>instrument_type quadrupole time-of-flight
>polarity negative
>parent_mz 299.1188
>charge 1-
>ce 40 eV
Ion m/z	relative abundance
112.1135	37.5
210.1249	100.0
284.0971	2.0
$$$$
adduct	[M-H]-
neutral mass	300.1256
formula	C12H20N4O3S
precursor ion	C12H19N4O3S-
groups	methoxy, urea
smiles	COc1nnc(NC(=O)N2CCCOC(C(C)C)C2)s1
name	N-(5-methoxy-1,3,4-thiadiazol-2-yl)-2-(propan-2-yl)-1,4-oxazepane-4-carboxamide
